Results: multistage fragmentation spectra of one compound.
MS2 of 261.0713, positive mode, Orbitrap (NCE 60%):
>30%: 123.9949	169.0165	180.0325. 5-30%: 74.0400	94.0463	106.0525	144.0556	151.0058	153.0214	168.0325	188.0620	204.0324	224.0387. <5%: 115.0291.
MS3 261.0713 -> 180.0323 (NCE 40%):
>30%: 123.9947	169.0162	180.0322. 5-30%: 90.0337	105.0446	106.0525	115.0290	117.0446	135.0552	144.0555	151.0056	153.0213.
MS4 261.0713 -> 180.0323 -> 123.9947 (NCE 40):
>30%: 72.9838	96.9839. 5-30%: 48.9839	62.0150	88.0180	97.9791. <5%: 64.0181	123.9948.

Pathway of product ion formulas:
C10H12ClF2N4+ -(C2H5F2N)-> C8H7ClN3+ -(C2H4N2)-> C6H3ClN+
In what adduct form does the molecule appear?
[M+H]+
Provide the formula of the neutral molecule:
C10H11ClF2N4
Can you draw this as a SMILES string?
Cc1nc(NCC(F)(F)CN)c(Cl)cc1C#N
